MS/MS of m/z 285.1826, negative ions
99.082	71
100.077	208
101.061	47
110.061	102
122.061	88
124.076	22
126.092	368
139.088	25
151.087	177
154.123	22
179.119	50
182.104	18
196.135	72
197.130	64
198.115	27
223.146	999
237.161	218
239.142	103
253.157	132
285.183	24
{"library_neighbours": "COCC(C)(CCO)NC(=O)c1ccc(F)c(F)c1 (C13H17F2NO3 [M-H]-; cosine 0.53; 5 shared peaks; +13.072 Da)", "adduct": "[M-H]-", "formula": "C14H26N2O4", "smiles": "CC(O)C(CO)NC(=O)C1CCCN1C(=O)C(C)(C)C", "instrument": "Bruker timsTOF Pro 2", "collision_energy": "40 eV", "ccs": "167.4"}
